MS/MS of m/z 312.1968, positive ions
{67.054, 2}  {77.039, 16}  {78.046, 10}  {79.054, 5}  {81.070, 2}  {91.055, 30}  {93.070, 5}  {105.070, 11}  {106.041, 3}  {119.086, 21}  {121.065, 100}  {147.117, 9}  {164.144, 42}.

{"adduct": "[M+H-H2O]+", "neutral_mass": "329.1991", "formula": "C20H27NO3", "precursor_ion": "C20H26NO2+", "fragments": "164.144 C11H18N+, 147.117 C11H15+, 121.065 C8H9O+, 119.086 C9H11+, 105.070 C8H9+, 91.055 C7H7+, 78.046 C6H6+, 77.039 C6H5+", "diagnostic_ions": "121.065 = methoxybenzyl, 91.055 = benzyl/tropylium, 77.039 = phenyl", "smiles": "COc1ccc(CC(=O)NCC2(O)C3CC4CC(C3)CC2C4)cc1", "name": "N-[(2-hydroxyadamantan-2-yl)methyl]-2-(4-methoxyphenyl)acetamide", "instrument": "Bruker timsTOF Pro 2", "collision_energy": "60 eV", "ccs": "180.0"}
